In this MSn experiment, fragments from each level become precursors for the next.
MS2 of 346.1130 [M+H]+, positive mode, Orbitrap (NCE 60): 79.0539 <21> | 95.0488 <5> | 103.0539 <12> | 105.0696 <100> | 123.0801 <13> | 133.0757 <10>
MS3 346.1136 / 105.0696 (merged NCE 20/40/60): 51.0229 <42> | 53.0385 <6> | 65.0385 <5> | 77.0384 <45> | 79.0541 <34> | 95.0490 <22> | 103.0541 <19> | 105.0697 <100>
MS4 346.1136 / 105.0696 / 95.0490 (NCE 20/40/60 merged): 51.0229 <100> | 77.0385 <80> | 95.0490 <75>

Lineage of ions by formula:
C15H24NO4S2+, minus C7H15NO4S2 gives C8H9+
Assigned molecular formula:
C15H23NO4S2
Elucidated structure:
Cc1ccc(C)c(S(=O)(=O)N2CC(S(=O)(=O)CC(C)C)C2)c1
